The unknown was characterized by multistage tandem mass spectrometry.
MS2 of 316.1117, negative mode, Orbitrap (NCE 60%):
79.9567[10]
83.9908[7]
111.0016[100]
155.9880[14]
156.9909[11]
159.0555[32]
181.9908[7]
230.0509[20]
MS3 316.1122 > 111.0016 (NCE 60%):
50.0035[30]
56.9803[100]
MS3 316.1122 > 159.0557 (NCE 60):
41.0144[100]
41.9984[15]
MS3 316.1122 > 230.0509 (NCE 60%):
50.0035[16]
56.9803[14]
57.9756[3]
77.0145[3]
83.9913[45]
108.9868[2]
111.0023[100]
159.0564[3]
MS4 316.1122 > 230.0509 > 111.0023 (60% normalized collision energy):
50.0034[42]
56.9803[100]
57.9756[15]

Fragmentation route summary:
C16H18N3O2S- -(C12H15NO2)-> C4H3N2S-
C16H18N3O2S- -(C4H8NO)-> C12H10N2OS- -(C8H7O)-> C4H3N2S-
- What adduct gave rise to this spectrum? [M-H]-
- Formula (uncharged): C16H19N3O2S
- Report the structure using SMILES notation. Cc1cccc(C(=O)Nc2ncc(CN3CCOCC3)s2)c1
